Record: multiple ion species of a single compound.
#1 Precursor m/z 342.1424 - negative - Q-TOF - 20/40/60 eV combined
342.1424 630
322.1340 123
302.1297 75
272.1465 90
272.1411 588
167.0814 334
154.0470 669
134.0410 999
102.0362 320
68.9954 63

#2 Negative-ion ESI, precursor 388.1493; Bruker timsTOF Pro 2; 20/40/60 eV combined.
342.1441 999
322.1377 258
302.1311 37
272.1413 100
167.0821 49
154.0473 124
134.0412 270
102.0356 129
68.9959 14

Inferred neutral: 343.1497 from 342.1424 as [M-H]-, 343.1511 from 388.1493 as [M+HCOO]-
Formula	C16H20F3N3O2
Fragments	from the [M+HCOO]- precursor, 342.1441 C16H19F3N3O2-, 322.1377 C16H18F2N3O2-, 167.0821 C8H11N2O2-, 154.0473 C8H6F2N-, 134.0412 C8H5FN-
Smiles	O=C(NCCCN1CCCC1=O)NC(c1ccccc1)C(F)(F)F
